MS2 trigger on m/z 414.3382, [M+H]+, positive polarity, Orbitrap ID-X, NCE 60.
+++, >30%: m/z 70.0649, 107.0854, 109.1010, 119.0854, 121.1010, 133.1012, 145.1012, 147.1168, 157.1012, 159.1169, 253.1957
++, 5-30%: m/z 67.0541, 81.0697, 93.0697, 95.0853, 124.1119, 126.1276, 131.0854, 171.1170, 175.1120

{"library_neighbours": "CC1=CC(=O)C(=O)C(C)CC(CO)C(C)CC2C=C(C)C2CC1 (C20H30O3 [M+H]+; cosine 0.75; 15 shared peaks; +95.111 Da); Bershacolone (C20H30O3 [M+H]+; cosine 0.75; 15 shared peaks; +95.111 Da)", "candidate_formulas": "C20H43N7S (+2.1 ppm), C27H43NO2 (+3.7 ppm), C24H47NO2S (-4.4 ppm), C17H41F2N7O2 (+4.7 ppm); 5 CHNOPSFCl formulas within 5 ppm", "formula": "C27H43NO2", "fragments": "253.1957 C19H25+; 159.1169 C12H15+; 157.1012 C12H13+; 147.1168 C11H15+; 133.1012 C10H13+; 121.1010 C9H13+; 119.0854 C9H11+; 70.0649 C4H8N+", "class": "Steroids and steroid derivatives / Steroidal alkaloids", "smiles": "CC1CCC2(NC1)OC1CC3C4CC=C5CC(O)CCC5(C)C4CCC3(C)C1C2C", "name": "solasodine", "reported_from": "Solanum laciniatum, Solanum aviculare, Solanum aculeatissimum, Solanum laxum, among others"}
